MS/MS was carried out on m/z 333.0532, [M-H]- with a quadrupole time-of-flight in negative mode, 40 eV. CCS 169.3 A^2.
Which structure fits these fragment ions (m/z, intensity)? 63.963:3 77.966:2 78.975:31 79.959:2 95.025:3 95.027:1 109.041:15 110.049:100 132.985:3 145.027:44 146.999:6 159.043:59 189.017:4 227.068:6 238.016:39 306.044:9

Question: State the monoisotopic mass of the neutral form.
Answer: 334.0599
Question: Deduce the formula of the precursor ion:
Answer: C13H12F3N2O3S-
Question: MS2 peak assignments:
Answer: 238.016 C8H7F3NO2S-; 159.043 C8H6F3-; 145.027 C7H4F3-
Question: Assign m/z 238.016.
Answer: C8H7F3NO2S-
Question: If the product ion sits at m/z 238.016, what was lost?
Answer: C5H5NO
Question: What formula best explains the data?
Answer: C13H13F3N2O3S
Question: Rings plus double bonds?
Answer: 7
Question: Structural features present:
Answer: sulfonamide; benzene ring; trifluoromethyl
Question: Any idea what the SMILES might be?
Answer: Cc1noc(NS(=O)(=O)Cc2cccc(C(F)(F)F)c2)c1C
